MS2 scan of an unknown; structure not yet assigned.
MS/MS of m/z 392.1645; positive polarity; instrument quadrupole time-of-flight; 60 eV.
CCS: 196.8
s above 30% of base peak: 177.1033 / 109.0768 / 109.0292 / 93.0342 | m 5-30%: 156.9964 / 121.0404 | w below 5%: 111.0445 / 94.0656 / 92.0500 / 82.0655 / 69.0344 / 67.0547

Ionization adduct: [M+H]+
Chemical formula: C19H25N3O4S
Q: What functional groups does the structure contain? sulfonamide; benzene ring
Best-matching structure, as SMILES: CC(C)Oc1ccc(S(=O)(=O)NC2(c3noc(C4CC4)n3)CCCC2)cc1
